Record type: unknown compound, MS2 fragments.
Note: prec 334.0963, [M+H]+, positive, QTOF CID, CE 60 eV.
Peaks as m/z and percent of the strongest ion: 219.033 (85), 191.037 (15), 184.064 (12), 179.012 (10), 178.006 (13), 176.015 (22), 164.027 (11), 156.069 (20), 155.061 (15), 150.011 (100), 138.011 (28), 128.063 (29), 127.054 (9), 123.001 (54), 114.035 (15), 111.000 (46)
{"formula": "C16H16ClN3O3", "groups": "carboxylic acid, amide, benzene ring, pyrrolidine, pyrazole, aryl chloride", "smiles": "Cc1nn(-c2ccc(Cl)cc2)cc1C(=O)N1CCC(C(=O)O)C1"}
